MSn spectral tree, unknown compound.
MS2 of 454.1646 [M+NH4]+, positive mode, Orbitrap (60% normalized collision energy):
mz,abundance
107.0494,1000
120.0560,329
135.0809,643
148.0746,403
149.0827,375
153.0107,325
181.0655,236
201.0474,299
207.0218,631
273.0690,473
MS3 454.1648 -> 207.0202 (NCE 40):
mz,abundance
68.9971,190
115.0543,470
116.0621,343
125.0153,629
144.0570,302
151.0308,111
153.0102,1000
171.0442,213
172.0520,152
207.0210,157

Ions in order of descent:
C22H29ClNO7+ -(C11H21NO5)-> C11H8ClO2+
Formula	C22H25ClO7
Class	Benzenoids > Benzene and substituted derivatives > Diphenylmethanes
Smiles	CCOc1ccc(Cc2cc(C34OCC(CO)(O3)C(O)C(O)C4O)ccc2Cl)cc1
Name	Ertugliflozin
